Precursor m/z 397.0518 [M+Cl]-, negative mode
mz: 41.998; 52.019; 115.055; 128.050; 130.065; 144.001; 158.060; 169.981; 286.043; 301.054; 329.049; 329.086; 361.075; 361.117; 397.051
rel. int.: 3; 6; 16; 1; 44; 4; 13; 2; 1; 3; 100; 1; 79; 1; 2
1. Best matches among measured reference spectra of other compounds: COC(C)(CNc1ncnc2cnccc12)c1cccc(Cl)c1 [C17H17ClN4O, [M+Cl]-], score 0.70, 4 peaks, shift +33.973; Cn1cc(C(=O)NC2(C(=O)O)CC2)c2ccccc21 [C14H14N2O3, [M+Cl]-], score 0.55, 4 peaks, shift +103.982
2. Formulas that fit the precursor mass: C11H24ClN2O5PS (-2.2 ppm), C18H16ClFN2O3 (-2.6 ppm), C9H18ClF2N6O3P (-2.9 ppm); 67 CHNOPSFCl formulas within 5 ppm
3. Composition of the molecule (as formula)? C18H16ClFN2O3
4. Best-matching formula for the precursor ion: C18H16Cl2FN2O3-
5. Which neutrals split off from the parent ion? ClH (hydrogen chloride) to 361.075
6. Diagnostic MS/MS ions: 41.998 = cyanate
7. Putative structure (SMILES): N(C(=O)C1c2ccccc2CCN1C(=O)OC)c1ccc(F)c(Cl)c1
8. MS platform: Orbitrap ID-X
9. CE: stepped or merged NCE 15/20/60
